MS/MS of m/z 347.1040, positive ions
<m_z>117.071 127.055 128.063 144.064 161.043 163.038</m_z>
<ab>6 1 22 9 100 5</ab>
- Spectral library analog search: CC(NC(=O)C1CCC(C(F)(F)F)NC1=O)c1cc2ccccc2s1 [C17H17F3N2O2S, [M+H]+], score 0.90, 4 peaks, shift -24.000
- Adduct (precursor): [M+H]+
- Exact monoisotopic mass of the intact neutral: 346.0963
- Formula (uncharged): C15H17F3N2O2S
- Interpreted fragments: 144.064 C4H9F3NO+
- Does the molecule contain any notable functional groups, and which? alcohol; urea; benzene ring; thiophene; trifluoromethyl
- Resolved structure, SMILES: FC(F)(F)C(O)CCNC(=O)NC(C)c1csc2ccccc12
- MS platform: Bruker timsTOF Pro 2
- CE: 40 eV
- Collision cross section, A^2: 171.1
